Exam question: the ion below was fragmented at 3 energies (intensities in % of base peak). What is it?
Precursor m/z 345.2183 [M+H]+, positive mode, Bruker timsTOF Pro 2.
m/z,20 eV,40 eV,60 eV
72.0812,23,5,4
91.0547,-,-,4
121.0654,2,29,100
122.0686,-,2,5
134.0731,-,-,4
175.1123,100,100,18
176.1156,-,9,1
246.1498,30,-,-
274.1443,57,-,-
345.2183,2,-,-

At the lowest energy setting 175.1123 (C12H15O+) is the base peak; at the highest, 121.0654 (C8H9O+) is.
- Assigned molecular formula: C20H28N2O3
- Connectivity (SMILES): COc1ccc(C2(C(=O)NC(C)C(=O)N3CCCC3)CCCC2)cc1
- Substance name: 1-(4-methoxyphenyl)-N-[1-oxo-1-(pyrrolidin-1-yl)propan-2-yl]cyclopentane-1-carboxamide
